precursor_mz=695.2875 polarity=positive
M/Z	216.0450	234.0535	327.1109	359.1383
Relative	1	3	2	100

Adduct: [2M+Na]+
Formula: C17H21FN2O4
Groups: ester; amide; methoxy; benzene ring; piperidine; aryl fluoride
Smiles: COC(=O)c1ccc(F)cc1NC(=O)CC1CCCCN1C(C)=O
Instrument: Bruker timsTOF Pro 2
Collision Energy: 60 eV
Ccs: 252.8
